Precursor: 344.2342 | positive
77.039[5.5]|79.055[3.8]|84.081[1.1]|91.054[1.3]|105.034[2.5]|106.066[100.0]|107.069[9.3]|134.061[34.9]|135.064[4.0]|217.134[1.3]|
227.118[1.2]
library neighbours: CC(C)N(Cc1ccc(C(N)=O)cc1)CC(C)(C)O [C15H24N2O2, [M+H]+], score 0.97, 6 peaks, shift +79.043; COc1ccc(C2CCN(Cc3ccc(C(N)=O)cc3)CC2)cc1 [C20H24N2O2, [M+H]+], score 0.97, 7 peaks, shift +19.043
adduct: [M+H]+
formula: C20H29N3O2
smiles: NC(=O)c1ccc(CN2CCCC(C(=O)NC3CCCCC3)C2)cc1
instrument: Bruker timsTOF Pro 2
collision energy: 60 eV
ccs: 193.6
